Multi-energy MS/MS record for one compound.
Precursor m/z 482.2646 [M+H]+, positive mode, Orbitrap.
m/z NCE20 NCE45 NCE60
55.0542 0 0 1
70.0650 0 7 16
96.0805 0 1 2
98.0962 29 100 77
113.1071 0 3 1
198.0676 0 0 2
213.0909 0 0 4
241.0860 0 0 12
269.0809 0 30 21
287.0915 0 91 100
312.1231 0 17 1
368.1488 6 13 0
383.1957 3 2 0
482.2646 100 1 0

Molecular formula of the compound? C27H35N3O5. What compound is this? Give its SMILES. CCC(=O)N1CCOc2c(cc(-c3cc(OC)cc(OC)c3)cc2C(=O)NC2CCCN(C)C2)C1.
